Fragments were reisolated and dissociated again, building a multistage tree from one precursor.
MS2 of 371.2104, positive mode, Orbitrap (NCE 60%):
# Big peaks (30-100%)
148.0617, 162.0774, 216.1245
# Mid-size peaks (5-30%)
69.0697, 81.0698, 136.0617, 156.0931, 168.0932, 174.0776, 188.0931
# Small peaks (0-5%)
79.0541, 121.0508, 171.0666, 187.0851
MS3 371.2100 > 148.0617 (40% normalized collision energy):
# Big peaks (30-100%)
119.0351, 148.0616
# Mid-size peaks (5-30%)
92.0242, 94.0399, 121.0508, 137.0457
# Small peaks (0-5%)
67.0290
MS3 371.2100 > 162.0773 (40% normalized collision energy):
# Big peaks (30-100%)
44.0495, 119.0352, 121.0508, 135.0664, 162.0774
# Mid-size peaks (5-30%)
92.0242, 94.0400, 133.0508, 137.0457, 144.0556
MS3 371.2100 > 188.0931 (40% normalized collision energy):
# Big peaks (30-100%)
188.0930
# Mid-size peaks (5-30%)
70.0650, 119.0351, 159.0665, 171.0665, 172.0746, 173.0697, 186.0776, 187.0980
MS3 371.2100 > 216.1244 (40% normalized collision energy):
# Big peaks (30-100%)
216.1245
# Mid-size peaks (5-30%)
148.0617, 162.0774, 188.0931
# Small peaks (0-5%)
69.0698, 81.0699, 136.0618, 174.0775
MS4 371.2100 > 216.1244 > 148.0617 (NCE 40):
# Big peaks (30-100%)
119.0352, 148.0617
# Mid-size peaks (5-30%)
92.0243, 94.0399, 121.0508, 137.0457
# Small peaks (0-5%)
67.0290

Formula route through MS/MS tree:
C18H24FN8+ -(C12H18FN3)-> C6H6N5+
C18H24FN8+ -(C11H16FN3)-> C7H8N5+
C18H24FN8+ -(C9H14FN3)-> C9H10N5+
C18H24FN8+ -(C7H10FN3)-> C11H14N5+ -(C5H8)-> C6H6N5+
Adduct	[M+H]+
Formula	C18H23FN8
Smiles	CCc1ncnc(N(C)CC2CCN(c3ncnc4nc[nH]c34)CC2)c1F
Name	6-ethyl-5-fluoro-N-methyl-N-{[1-(9H-purin-6-yl)piperidin-4-yl]methyl}pyrimidin-4-amine
